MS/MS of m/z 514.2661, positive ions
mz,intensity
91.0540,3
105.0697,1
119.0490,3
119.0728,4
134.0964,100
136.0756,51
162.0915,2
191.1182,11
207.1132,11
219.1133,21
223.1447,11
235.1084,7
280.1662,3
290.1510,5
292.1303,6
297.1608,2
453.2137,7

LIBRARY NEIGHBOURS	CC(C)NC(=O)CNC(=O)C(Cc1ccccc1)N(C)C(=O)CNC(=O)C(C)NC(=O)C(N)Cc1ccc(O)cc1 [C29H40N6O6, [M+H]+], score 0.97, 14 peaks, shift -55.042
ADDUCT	[M+H]+
FORMULA	C26H35N5O6
FRAGMENTS	219.1133 C12H15N2O2+; 136.0756 C8H10NO+; 134.0964 C9H12N+
CLASS	Carboxylic acids and derivatives / Amino acids, peptides, and analogues
NAME	DAMGO
SMILES	CC(NC(=O)C(N)Cc1ccc(O)cc1)C(=O)NCC(=O)N(C)C(Cc1ccccc1)C(=O)NCCO
INSTRUMENT	Orbitrap ID-X
COLLISION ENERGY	stepped or merged NCE 20/30/60
